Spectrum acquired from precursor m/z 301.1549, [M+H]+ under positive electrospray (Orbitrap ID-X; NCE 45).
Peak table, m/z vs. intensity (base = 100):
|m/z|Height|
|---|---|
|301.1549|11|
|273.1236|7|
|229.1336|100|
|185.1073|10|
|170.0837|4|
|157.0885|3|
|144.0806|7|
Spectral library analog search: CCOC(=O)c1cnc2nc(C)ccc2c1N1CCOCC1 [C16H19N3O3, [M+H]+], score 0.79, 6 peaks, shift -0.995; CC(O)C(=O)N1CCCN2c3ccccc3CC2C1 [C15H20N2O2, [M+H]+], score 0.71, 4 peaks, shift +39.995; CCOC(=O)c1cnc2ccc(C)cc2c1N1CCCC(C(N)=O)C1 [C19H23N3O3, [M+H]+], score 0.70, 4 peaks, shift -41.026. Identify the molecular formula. C17H20N2O3. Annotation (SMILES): CCOC(=O)c1cnc2ccc(C)cc2c1N1CCOCC1.
